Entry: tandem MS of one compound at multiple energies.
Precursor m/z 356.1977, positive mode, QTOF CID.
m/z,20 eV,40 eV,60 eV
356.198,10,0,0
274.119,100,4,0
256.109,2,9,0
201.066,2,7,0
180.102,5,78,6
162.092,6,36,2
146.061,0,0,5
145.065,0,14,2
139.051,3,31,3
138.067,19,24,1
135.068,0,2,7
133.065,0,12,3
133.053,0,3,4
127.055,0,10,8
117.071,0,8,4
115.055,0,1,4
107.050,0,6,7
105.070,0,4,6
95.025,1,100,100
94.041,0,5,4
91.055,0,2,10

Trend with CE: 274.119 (C14H16N3O3+) dominant early, 95.025 (C4H3N2O+) dominant late.
Q: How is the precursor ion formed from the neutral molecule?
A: [M+H]+
Q: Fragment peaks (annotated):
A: 274.119 C14H16N3O3+, 180.102 C10H14NO2+, 162.092 C10H12NO+, 145.065 C10H9O+, 138.067 C6H8N3O+, 133.065 C9H9O+, 95.025 C4H3N2O+
Q: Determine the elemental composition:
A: C20H25N3O3
Q: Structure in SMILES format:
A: O=C(c1ccn(C2CCCCC2)n1)N1CCOC(c2cccc(O)c2)C1
